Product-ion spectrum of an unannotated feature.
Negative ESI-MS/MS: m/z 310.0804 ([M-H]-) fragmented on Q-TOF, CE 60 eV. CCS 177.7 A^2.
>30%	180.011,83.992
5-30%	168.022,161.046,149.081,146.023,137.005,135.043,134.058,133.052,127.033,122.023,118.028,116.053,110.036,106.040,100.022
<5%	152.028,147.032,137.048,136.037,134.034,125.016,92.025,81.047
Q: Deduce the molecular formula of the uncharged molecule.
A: C12H17N5OS2
Q: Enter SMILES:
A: CN(Cc1nccs1)C(=O)Nc1nnc(C(C)(C)C)s1
